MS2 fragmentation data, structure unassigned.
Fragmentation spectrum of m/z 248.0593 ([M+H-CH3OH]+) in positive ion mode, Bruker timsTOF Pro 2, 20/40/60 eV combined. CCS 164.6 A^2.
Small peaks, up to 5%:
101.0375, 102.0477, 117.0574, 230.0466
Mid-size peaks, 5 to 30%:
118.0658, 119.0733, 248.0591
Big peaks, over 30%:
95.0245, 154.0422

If [M+H-CH3OH]+ is correct, the neutral compound is 248.0593 + 31.0189 = 279.0782 Da.
31 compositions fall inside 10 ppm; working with C13H14ClN3O2 (+2.8 ppm; RDBE 8).
My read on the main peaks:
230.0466 C12H9ClN3+, loss of water (H2O)
154.0422 C8H9ClN+, loss of C4H2N2O
119.0733 C8H9N+, loss of C4H2ClN2O
118.0658 C8H8N+, loss of C4H3ClN2O
95.0245 C4H3N2O+, loss of C8H8ClN
Cleaved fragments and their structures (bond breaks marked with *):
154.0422 *NCC(*)c1cccc(Cl)c1
95.0245 *C(=O)c1cnc[nH]1
Hence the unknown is O=C(NCC(OC)c1cccc(Cl)c1)c1cnc[nH]1, corresponding to C13H14ClN3O2.
